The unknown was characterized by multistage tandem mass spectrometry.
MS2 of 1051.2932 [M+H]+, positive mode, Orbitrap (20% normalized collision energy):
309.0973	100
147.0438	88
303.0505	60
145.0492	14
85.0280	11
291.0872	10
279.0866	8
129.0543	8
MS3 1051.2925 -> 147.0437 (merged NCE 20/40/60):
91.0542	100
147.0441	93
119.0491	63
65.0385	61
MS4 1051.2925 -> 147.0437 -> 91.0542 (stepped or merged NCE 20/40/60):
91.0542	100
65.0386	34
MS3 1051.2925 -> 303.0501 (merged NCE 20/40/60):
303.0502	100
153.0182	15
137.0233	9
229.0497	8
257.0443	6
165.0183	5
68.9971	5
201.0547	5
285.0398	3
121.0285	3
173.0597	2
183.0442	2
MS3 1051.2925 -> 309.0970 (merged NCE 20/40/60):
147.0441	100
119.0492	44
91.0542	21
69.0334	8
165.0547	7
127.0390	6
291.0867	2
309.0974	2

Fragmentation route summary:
C47H55O27+ -(C38H48O25)-> C9H7O2+ -(C2O2)-> C7H7+
C47H55O27+ -(C32H44O20)-> C15H11O7+
C47H55O27+ -(C32H38O20)-> C15H17O7+
Question: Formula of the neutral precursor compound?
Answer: C47H54O27
Question: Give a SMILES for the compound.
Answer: CC1OC(OCC2OC(Oc3c(-c4ccc(O)c(O)c4)oc4cc(O)cc(O)c4c3=O)C(OC(=O)C=Cc3ccc(O)cc3)C(OC3OCC(O)C(O)C3O)C2O)C(O)C(OC2OC(CO)C(O)C(O)C2O)C1O
Question: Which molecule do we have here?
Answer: Camelliquercetiside A
Question: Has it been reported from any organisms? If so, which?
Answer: Camellia sinensis
